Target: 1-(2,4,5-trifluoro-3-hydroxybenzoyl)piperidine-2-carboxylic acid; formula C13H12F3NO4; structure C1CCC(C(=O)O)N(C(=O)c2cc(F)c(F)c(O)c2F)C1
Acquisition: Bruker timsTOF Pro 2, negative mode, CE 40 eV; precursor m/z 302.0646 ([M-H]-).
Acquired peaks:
mz,intensity
127.0002,999
238.0695,817
258.0763,549
190.0314,502
218.0620,346
196.0219,342
206.0623,283
210.0743,226
145.9987,211
236.0531,152
182.0063,147
142.0246,140
170.0605,140
99.0055,133
Ion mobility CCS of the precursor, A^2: 161.0
